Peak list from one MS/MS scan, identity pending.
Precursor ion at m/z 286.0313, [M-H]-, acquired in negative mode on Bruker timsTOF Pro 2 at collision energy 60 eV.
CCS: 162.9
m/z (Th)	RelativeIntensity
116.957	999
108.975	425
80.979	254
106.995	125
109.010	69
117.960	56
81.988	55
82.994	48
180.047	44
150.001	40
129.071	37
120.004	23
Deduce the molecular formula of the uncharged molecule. C12H14ClNO3S. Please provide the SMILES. CC1CCC(C(=O)O)N(C(=O)c2sccc2Cl)C1.
